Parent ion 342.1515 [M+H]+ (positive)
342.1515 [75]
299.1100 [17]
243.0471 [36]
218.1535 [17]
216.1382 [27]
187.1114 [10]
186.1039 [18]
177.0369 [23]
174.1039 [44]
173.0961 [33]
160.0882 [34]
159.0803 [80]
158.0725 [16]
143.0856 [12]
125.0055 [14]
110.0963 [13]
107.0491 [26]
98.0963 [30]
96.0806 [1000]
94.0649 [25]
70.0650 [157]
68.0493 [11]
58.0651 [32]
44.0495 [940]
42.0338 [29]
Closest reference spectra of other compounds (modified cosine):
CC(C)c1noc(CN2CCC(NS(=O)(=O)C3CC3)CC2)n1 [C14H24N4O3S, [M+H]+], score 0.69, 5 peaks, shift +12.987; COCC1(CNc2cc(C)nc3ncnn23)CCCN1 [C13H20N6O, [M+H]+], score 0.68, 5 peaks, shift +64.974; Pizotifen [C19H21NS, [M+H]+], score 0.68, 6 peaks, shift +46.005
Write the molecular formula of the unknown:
C20H23NO2S
Assign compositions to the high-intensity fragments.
243.0471 C14H11O2S+; 174.1039 C12H14O+; 173.0961 C12H13O+; 160.0882 C11H12O+; 159.0803 C11H11O+; 96.0806 C6H10N+; 70.0650 C4H8N+; 44.0495 C2H6N+
Neutral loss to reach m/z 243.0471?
C6H13N
Structure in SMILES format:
COc1ccc2c(c1)C(C1CCN(C)CC1)Oc1ccccc1S2
Which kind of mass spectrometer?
Orbitrap ID-X
CE:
45% (normalized)
